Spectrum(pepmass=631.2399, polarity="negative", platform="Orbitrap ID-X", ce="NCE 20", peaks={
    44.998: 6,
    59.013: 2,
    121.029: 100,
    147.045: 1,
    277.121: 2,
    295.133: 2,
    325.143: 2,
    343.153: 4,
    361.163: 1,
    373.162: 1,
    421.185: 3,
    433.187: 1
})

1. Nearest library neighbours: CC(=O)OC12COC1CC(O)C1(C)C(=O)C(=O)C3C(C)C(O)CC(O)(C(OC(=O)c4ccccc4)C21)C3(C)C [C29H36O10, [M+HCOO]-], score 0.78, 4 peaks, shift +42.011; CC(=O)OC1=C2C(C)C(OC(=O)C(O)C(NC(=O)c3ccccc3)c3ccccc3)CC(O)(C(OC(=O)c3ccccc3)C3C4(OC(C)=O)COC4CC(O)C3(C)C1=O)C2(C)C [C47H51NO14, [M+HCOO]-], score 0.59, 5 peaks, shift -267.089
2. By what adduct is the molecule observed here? [M+HCOO]-
3. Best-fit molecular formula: C31H38O11
4. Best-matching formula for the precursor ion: C32H39O13-
5. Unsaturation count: 13
